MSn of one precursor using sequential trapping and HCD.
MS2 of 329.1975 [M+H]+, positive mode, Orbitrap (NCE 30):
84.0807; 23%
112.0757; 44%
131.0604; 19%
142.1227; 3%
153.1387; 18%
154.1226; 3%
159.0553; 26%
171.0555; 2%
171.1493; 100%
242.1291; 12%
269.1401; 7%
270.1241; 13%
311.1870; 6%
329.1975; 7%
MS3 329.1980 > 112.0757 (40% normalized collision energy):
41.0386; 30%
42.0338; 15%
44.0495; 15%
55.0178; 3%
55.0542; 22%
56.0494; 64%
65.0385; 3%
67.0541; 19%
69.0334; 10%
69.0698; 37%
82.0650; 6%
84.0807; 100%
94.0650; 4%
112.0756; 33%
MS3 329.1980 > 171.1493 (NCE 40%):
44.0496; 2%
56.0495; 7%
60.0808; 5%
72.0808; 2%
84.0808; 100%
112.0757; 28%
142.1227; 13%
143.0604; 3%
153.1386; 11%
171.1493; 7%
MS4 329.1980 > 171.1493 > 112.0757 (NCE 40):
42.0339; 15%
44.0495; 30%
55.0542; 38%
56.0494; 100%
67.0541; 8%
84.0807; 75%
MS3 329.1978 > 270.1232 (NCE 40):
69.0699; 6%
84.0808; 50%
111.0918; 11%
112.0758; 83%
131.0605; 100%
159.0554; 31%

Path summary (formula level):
C18H25N4O2+ -(C12H15N3O)-> C6H10NO+
C18H25N4O2+ -(C9H6N2O)-> C9H19N2O+ -(C3H9N)-> C6H10NO+
C18H25N4O2+ -(C3H9N)-> C15H16N3O2+
Question: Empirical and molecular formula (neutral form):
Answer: C18H24N4O2
Question: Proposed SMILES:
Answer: CCCNC(=O)C1CCCN(C(=O)Cc2ccc3cn[nH]c3c2)C1
Question: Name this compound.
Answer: 1-[2-(1H-indazol-6-yl)acetyl]-N-propylpiperidine-3-carboxamide
